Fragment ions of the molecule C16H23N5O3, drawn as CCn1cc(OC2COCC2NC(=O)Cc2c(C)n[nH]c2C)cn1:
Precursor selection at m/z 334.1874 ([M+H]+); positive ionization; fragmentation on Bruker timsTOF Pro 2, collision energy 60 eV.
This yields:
No.	m/z	Abund
1	137.0719	136
2	113.0716	72
3	109.0768	1000
4	85.0400	24
5	68.0500	22
